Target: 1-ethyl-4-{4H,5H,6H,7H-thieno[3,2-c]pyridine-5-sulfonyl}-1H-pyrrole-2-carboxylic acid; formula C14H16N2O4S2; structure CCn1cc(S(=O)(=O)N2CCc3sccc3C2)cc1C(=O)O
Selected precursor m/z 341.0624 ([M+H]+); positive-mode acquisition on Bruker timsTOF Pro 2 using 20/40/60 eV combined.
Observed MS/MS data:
strong (>30%): 154.050 202.017 [C7H8NO4S+]
medium (5-30%): 92.050 [C6H6N+] 108.009 [C5H2NO2+] 111.027 [C6H7S+] 126.019 138.038 [C7H8NS+] 138.055 [C7H8NO2+] 231.045 [C8H11N2O4S+] 341.063 [C14H17N2O4S2+]
weak (<5%): 152.071
Ion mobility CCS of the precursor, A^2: 175.5
